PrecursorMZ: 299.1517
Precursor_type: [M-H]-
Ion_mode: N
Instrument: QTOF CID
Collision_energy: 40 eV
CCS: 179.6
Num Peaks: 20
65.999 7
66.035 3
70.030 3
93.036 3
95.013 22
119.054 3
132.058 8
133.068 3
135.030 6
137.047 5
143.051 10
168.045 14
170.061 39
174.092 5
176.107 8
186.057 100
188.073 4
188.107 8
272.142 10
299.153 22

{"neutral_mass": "300.1586", "precursor_ion": "C16H19N4O2-", "fragments": "272.142 C15H18N3O2-; 174.092 C11H12NO-; 137.047 C5H5N4O-; 133.068 C9H9O-; 70.030 C3H4NO-", "neutral_losses": "CHN (hydrogen cyanide) to 272.142", "formula": "C16H20N4O2", "rdbe": "9", "groups": "amide, benzene ring, piperidine", "smiles": "CCOc1ccccc1C1CCN(C(=O)c2c[nH]nn2)CC1"}
